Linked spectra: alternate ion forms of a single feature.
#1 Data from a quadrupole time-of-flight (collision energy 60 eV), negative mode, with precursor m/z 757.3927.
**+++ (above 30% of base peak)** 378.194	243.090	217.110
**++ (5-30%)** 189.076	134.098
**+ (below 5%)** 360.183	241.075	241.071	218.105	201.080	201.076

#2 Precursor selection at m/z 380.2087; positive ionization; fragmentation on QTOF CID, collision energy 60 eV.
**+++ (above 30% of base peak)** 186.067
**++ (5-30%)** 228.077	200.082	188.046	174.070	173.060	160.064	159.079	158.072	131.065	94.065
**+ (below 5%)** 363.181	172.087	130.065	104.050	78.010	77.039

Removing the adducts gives 379.2000 from 757.3927 as [2M-H]-, 379.2014 from 380.2087 as [M+H]+.
1. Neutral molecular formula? C21H25N5O2
2. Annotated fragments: from the [M+H]+ precursor, 228.077 C12H10N3O2+, 200.082 C11H10N3O+, 186.067 C10H8N3O+, 158.072 C9H8N3+
3. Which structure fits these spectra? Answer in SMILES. c1(C)c(CCC(=O)Nc2c(C)cccc2CC)c(C)nc2c(C(N)=O)cnn12
